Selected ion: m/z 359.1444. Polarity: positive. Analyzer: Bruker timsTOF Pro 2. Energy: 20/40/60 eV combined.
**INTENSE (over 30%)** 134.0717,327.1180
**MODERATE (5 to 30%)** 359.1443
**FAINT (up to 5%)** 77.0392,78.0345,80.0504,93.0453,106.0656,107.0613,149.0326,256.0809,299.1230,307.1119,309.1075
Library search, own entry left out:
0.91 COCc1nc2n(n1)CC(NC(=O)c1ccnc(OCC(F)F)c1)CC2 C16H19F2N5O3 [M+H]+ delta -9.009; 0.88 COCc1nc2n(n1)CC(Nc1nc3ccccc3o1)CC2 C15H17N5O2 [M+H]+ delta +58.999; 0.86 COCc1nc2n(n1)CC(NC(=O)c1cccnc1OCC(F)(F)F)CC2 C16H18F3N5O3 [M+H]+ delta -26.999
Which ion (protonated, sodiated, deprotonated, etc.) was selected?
[M+H]+
Neutral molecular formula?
C14H17F3N6O2
Peak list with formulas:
327.1180 C13H14F3N6O+; 307.1119 C13H13F2N6O+; 299.1230 C12H14F3N6+; 134.0717 C7H8N3+
SMILES:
COCc1nc2n(n1)CC(NC(=O)Cn1ccc(C(F)(F)F)n1)CC2
